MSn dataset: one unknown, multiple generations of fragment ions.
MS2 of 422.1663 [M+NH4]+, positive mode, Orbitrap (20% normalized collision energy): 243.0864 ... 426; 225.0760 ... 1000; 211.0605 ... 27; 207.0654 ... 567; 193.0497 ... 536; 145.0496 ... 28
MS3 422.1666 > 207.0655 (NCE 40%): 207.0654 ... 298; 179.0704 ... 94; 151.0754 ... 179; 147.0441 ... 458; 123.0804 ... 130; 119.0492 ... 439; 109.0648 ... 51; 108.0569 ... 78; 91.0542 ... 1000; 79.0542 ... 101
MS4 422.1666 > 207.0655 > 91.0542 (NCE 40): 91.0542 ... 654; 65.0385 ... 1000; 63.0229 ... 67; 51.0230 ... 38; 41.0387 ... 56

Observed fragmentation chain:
C17H28NO11+ -(C6H17NO7)-> C11H11O4+ -(C4H4O4)-> C7H7+
Based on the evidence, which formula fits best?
C17H24O11
Based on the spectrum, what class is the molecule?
Prenol lipids / Terpene glycosides
From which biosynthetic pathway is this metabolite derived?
Terpenoids / Monoterpenoids
SMILES:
OC1C(O)C(CO)OC(OC2OC=C(C(=O)OC)C3(O)C(=O)CC(C)C23)C1O
What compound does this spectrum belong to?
Hastatoside
Common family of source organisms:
Verbenaceae
